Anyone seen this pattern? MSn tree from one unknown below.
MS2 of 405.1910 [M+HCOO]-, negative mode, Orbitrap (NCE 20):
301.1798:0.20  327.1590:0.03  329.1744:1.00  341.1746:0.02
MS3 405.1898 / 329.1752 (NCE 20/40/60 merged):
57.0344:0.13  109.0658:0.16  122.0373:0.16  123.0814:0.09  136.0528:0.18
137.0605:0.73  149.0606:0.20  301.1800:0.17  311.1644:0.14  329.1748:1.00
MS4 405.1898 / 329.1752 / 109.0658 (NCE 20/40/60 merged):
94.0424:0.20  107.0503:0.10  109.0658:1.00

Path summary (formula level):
C22H29O7-, minus C2H4O3 gives C20H25O4-, minus C13H16O3 gives C7H9O-
Assigned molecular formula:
C21H28O5
Is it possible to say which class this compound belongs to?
Steroids and steroid derivatives / Hydroxysteroids
Can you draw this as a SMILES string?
CC12CCC(=O)C=C1CCC1C2C(=O)CC2(C)C1CCC2(O)C(=O)CO
Name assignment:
cortisone
Known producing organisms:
Homo sapiens
